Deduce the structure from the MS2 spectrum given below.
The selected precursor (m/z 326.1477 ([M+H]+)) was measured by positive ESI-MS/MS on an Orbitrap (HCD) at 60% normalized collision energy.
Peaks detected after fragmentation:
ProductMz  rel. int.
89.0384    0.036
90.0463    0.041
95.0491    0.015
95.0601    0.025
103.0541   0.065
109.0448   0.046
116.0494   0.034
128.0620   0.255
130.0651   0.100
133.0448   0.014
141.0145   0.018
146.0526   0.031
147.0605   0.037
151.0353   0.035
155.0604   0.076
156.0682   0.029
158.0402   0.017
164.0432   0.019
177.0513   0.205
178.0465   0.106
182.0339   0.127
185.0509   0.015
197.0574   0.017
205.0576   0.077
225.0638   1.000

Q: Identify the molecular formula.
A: C16H18F3N3O
Q: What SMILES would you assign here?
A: c1cc(CNC2CCOCC2)ccc1-n1ccc(C(F)(F)F)n1
Q: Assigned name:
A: N-({4-[3-(trifluoromethyl)-1H-pyrazol-1-yl]phenyl}methyl)oxan-4-amine
